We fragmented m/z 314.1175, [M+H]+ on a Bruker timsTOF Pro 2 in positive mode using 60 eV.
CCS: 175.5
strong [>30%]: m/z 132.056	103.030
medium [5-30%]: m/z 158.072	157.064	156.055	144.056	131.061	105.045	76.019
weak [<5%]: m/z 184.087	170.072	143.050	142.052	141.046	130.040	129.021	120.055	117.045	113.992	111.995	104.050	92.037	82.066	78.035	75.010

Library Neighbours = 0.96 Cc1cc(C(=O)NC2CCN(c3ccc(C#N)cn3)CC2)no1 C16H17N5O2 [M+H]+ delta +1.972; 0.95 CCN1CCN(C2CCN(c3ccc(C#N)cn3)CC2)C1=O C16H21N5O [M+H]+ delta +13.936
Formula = C16H16ClN5
Fragments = 158.072 C9H8N3+; 157.064 C9H7N3+; 144.056 C8H6N3+; 132.056 C7H6N3+; 131.061 C8H7N2+; 105.045 C6H5N2+; 103.030 C6H3N2+; 76.019 C5H2N+
Smiles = N#Cc1ccc(N2CCC(Nc3ccc(Cl)cn3)CC2)nc1
